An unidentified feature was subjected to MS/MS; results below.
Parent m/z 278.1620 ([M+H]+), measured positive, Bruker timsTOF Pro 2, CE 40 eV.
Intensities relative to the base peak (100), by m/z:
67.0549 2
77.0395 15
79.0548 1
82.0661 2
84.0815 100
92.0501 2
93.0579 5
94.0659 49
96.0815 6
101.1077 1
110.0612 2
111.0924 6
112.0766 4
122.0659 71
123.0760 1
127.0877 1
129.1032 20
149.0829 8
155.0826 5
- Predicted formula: C13H19N5O2
- Does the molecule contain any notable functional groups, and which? amide; lactam
- Putative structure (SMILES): O=C(NC1CCCCNC1=O)C1CCc2[nH]nnc2C1
- Annotated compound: N-(2-oxoazepan-3-yl)-4,5,6,7-tetrahydro-1H-1,2,3-benzotriazole-5-carboxamide
